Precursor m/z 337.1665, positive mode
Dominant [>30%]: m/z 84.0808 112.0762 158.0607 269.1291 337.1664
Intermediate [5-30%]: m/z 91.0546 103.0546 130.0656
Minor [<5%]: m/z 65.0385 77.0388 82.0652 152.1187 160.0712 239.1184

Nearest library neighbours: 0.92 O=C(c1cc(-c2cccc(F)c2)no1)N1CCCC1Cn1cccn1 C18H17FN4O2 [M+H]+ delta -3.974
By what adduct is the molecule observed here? [M+H]+
Anyone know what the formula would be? C19H20N4O2
What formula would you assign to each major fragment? 269.1291 C16H17N2O2+; 158.0607 C10H8NO+; 112.0762 C6H10NO+
Identify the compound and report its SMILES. C(C1CCCN1C(=O)c1cc(-c2ccc(C)cc2)no1)n1cccn1
Instrument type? Bruker timsTOF Pro 2
Which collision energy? 20/40/60 eV combined
Collision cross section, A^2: 187.1
